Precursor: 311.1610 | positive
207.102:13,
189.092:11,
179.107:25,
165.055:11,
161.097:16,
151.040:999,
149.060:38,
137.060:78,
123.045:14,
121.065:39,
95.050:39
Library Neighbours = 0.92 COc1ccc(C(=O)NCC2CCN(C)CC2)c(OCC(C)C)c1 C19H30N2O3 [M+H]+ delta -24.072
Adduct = [M+H]+
Candidate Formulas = C8H19F5N6O (-1.1 ppm), C15H28ClFOS (+1.2 ppm), C15H22N2O5 (+2.7 ppm); 29 CHNOPSFCl formulas within 10 ppm
Formula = C15H22N2O5
Fragments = 151.040 C8H7O3+; 149.060 C9H9O2+; 137.060 C8H9O2+; 121.065 C8H9O+; 95.050 C6H7O+
Smiles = O=C(N)C(O)CNC(=O)c1ccc(OC)cc1OCC(C)C
Instrument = Bruker timsTOF Pro 2
Collision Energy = 40 eV
Ccs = 174.3
